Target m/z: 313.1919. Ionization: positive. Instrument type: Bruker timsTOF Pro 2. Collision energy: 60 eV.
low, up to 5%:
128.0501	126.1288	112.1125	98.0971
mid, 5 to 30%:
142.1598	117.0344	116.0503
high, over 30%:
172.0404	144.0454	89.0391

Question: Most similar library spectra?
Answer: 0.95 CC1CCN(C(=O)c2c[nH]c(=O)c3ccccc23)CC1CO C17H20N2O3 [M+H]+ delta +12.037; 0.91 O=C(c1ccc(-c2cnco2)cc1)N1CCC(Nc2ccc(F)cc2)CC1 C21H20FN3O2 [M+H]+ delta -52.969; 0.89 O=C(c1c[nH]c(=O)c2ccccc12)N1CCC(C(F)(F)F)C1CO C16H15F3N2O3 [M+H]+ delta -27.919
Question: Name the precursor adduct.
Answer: [M+H]+
Question: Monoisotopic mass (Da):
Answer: 312.1838
Question: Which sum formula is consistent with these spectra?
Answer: C19H24N2O2
Question: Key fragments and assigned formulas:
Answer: 172.0404 C10H6NO2+, 144.0454 C9H6NO+, 142.1598 C9H20N+, 116.0503 C8H6N+, 112.1125 C7H14N+
Question: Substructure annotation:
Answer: amide, benzene ring, pyridine, piperidine
Question: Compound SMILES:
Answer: CCC1(CC)CCN(C(=O)c2c[nH]c(=O)c3ccccc23)CC1
Question: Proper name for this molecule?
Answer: 4-(4,4-diethylpiperidine-1-carbonyl)-1,2-dihydroisoquinolin-1-one
